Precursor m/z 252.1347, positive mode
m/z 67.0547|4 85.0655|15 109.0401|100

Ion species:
[M+H]+
State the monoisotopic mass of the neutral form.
251.1270
Candidate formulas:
C12H17N3O3 (+1.7 ppm), C9H18FN3O4 (-2.8 ppm), C7H18ClN7O (+5.1 ppm), C11H22ClNO3 (-5.6 ppm), C10H14FN7 (-8.2 ppm); 9 CHNOPSFCl formulas within 10 ppm
Empirical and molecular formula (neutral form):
C12H17N3O3
Anyone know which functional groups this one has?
ester, amide, methoxy, pyrazole
Annotated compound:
methyl 3-cyclopropyl-3-[(3-methyl-1H-pyrazol-5-yl)formamido]propanoate
Annotation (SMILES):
COC(=O)CC(NC(=O)c1cc(C)n[nH]1)C1CC1
Which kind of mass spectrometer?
Bruker timsTOF Pro 2
Energy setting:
60 eV
CCS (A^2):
156.8
